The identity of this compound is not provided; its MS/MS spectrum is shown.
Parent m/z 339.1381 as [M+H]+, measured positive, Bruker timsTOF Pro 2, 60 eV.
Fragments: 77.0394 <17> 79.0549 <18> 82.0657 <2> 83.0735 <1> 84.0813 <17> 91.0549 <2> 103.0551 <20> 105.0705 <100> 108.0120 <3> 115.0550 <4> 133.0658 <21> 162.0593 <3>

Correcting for [M+H]+, the parent compound comes out at 339.1381 - 1.0073 = 338.1308 Da.
68 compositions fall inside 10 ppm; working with C16H22N2O4S (+2.4 ppm; RDBE 7).
With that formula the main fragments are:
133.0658 C9H9O+, loss of C7H14N2O3S
105.0705 C8H9+, loss of C8H14N2O4S
103.0551 C8H7+, loss of C8H16N2O4S
84.0813 C5H10N+, loss of C11H13NO4S; tetrahydropyridinium (piperidine type)
79.0549 C6H7+, loss of C10H16N2O4S
Assign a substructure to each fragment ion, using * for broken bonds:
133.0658 *C1COc2ccccc2C1
84.0813 *C1CCN(*)CC1
79.0549 *c1ccccc1*
Thus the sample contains N-(1-methanesulfonylpiperidin-4-yl)-3,4-dihydro-2H-1-benzopyran-3-carboxamide (C16H22N2O4S), drawn as CS(=O)(=O)N1CCC(NC(=O)C2COc3ccccc3C2)CC1.
